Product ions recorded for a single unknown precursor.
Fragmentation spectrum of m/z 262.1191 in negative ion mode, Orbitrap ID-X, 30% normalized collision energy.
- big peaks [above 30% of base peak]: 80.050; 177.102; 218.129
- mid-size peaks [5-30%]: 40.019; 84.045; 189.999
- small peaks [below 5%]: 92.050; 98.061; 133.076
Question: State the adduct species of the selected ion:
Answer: [M-H]-
Question: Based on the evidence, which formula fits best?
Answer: C13H17N3O3
Question: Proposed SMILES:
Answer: O=C(O)c1cc(C2CCN(C(=O)C3CC3)CC2)[nH]n1
